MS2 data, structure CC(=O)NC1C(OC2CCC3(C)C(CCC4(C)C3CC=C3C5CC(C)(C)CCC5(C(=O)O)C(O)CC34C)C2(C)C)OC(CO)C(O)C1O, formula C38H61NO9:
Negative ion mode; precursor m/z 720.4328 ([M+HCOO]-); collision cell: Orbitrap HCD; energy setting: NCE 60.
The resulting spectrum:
m/z,norm. int.,label
100.040,100,C4H6NO2-
112.040,22,C5H6NO2-
83.014,8,C4H3O2-
59.014,8,C2H3O2-
99.008,8,C4H3O3-
202.071,8,C8H12NO5-
58.029,7,C2H4NO-
140.035,7,C6H6NO3-
101.024,6,C4H5O3-
142.051,5,C6H8NO3-
82.029,5,C4H4NO-
124.040,5,C6H6NO2-
